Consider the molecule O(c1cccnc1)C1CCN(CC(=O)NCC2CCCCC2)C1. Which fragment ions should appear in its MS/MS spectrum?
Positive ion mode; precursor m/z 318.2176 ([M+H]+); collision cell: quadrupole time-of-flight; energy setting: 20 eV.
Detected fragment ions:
mz 82.065 intens 52 C5H8N+; mz 96.044 intens 35 C5H6NO+; mz 177.103 intens 180 C10H13N2O+; mz 223.181 intens 999 C13H23N2O+; mz 318.218 intens 710 C18H28N3O2+
